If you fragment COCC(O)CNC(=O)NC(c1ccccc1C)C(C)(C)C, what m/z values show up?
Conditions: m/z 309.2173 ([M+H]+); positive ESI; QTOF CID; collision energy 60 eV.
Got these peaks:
# Mass	I	ion
74.0603	24	C3H8NO+
77.0390	190	C6H5+
79.0546	174	C6H7+
91.0547	204	C7H7+
103.0546	185	C8H7+
105.0705	999	C8H9+
106.0866	25	C4H12NO2+
115.0544	29
117.0705	139
119.0864	335
